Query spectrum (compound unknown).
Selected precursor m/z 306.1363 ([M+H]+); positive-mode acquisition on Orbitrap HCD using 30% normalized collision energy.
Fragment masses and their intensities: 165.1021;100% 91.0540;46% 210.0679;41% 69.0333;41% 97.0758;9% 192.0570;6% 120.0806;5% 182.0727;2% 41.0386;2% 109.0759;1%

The [M+H]+ assignment implies a neutral mass of 306.1363 - 1.0073 = 305.1290 Da.
14 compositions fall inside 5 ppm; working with C16H20ClN3O (-1.5 ppm; RDBE 8).
Reading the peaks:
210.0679 C11H13ClNO+, loss of C5H8N2
192.0570 C11H11ClN+, loss of C5H10N2O
165.1021 C9H13N2O+, loss of C7H8ClN
120.0806 C8H10N+, loss of C8H11ClN2O
97.0758 C5H9N2+, loss of C11H12ClNO
91.0540 C7H7+, loss of C9H14ClN3O
69.0333 C4H5O+, loss of C12H16ClN3
Fragment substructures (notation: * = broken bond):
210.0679 *CC(C)C(=O)Nc1cc(Cl)ccc1C
165.1021 *C(=O)C(C)Cn1nc(C)cc1C
97.0758 *n1nc(C)cc1C
91.0540 *c1ccc(C)c(*)c1
Everything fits N(C(=O)C(C)Cn1nc(C)cc1C)c1cc(Cl)ccc1C, a C16H20ClN3O molecule.
